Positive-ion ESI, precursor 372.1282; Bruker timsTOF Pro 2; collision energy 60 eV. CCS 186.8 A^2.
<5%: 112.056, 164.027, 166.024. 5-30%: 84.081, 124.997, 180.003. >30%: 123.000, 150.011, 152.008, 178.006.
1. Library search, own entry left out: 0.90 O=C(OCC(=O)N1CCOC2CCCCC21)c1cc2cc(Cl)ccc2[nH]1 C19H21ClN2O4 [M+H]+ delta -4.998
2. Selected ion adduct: [M+H]+
3. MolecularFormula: C20H19ClFN3O
4. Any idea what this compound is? 1-(3-chloro-1H-indole-2-carbonyl)-N-(4-fluorophenyl)piperidin-4-amine
5. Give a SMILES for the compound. O=C(c1[nH]c2ccccc2c1Cl)N1CCC(Nc2ccc(F)cc2)CC1
